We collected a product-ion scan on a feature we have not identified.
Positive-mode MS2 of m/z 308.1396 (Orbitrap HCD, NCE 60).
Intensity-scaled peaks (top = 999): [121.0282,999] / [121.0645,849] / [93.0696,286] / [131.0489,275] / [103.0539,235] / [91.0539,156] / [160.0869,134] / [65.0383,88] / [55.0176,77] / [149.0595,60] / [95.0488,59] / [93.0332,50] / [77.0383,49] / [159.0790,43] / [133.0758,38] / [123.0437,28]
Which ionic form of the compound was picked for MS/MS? [M+H]+
Neutral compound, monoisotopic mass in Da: 307.1321
Ion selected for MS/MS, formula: C18H18N3O2+
Write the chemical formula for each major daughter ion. 160.0869 C9H10N3+, 131.0489 C9H7O+, 121.0645 C8H9O+, 121.0282 C7H5O2+, 103.0539 C8H7+, 93.0696 C7H9+, 91.0539 C7H7+, 65.0383 C5H5+
What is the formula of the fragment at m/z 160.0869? C9H10N3+
Neutral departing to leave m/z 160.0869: C9H8O2
Telltale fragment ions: 77.0383 = phenyl
Formula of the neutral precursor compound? C18H17N3O2
Double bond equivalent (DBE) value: 12
Detected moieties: amide, benzene ring, pyrazole
Structure, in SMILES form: CCOc1ccccc1C(=O)Nc1ccc(-c2ccn[nH]2)cc1
